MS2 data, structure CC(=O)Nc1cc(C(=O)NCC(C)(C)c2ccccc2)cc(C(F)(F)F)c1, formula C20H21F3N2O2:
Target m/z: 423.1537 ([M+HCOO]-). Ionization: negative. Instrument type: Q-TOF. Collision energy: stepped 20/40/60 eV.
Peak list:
<pre>
(160.0382,12%) "C7H5F3N-"
(202.0487,21%) "C9H7F3NO-"
(215.0436,4%) "C9H6F3N2O-"
(335.1380,6%) "C18H18F3N2O-"
(377.1489,100%) "C20H20F3N2O2-"
</pre>
Ion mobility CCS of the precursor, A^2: 200.0
